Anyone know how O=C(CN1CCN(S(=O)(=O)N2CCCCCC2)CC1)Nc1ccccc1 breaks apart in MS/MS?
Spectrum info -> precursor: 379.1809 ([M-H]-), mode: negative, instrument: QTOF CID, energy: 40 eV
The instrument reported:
strong (>30%): 202.099 [C11H12N3O-]
medium (5-30%): 125.072 [C6H9N2O-] 177.071 92.050 [C6H6N-] 260.146 [C11H22N3O2S-]
weak (<5%): 200.119 [C12H14N3-] 92.053 [C3H10NS-] 149.071 [C8H9N2O-] 280.078 64.972 [HO2S-] 79.959 [O3S-]
Collision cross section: 185.0
